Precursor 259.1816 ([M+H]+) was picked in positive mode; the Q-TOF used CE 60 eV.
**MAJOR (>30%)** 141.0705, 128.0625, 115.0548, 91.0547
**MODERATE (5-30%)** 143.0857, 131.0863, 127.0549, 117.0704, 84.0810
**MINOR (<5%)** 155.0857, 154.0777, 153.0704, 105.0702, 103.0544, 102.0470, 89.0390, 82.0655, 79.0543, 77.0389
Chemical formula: C16H22N2O. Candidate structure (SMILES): NC(=O)CN1CCCC1C1CCCc2ccccc21.
